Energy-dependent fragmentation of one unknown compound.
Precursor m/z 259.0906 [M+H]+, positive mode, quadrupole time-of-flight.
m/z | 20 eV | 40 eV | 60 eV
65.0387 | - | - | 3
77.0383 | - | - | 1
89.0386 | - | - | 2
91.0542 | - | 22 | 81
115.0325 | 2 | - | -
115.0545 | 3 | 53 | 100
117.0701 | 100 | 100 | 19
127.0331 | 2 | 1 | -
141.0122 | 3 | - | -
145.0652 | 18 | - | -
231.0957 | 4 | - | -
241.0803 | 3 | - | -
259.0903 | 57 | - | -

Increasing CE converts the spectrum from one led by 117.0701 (C9H9+) to one led by 115.0545 (C9H7+).
FRAGMENTS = 145.0652 C10H9O+; 117.0701 C9H9+; 115.0545 C9H7+; 91.0542 C7H7+
FORMULA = C14H14N2OS
SMILES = Cc1csc(NC(=O)C2(c3ccccc3)CC2)n1
